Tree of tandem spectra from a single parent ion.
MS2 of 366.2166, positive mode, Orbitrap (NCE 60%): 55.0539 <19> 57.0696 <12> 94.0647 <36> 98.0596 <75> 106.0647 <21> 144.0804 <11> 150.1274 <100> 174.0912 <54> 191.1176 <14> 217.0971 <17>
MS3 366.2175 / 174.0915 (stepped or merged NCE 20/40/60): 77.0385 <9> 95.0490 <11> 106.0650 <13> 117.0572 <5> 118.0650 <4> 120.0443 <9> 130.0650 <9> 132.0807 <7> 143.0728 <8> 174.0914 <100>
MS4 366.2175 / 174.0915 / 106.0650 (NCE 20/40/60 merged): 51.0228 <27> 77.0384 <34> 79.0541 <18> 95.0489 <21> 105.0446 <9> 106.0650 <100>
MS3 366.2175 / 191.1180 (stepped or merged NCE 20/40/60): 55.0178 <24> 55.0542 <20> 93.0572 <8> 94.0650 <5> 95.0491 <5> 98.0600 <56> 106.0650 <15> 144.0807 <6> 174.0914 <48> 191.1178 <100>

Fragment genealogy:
C22H28N3O2+, minus C11H16N2O gives C11H12NO+, minus C4H4O gives C7H8N+
C22H28N3O2+, minus C11H13NO gives C11H15N2O+
Ionization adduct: [M+H]+
What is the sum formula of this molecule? C22H27N3O2
Structure, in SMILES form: CC(C)(C)c1ccc(NC(=O)NCC2CC(=O)N(c3ccccc3)C2)cc1
